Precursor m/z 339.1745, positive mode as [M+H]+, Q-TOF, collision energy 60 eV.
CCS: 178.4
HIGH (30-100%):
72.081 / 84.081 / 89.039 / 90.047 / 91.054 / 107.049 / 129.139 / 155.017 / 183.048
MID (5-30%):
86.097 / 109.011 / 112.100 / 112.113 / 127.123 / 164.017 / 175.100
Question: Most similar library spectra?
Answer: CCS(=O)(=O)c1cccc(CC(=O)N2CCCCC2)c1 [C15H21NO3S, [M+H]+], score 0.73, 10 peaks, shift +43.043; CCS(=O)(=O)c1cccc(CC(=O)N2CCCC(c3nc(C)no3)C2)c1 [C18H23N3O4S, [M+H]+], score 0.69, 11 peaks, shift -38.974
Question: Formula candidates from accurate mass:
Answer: C17H26N2O3S (+2.4 ppm), C15H31O4PS (-2.5 ppm), C15H28F2N2S2 (+3.0 ppm), C13H25F2N4O2P (-3.2 ppm); 43 CHNOPSFCl formulas within 10 ppm
Question: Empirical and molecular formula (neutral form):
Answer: C17H26N2O3S
Question: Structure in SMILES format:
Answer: CCS(=O)(=O)c1cccc(CC(=O)N2C(C)CN(C)CC2C)c1
Question: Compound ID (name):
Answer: 2-[3-(ethanesulfonyl)phenyl]-1-(2,4,6-trimethylpiperazin-1-yl)ethan-1-one
